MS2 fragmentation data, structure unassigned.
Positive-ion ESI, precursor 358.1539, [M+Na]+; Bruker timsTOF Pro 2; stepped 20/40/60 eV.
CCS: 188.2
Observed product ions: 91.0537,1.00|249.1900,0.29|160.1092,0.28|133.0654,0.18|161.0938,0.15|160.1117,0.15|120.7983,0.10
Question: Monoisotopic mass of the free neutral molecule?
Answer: 335.1634
Question: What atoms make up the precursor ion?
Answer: C20H21N3NaO2+
Question: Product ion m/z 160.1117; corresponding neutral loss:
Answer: C9H7N2NaO2
Question: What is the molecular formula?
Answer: C20H21N3O2
Question: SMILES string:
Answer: COc1ccc(-c2nc(CN(Cc3ccccc3)C3CC3)no2)cc1
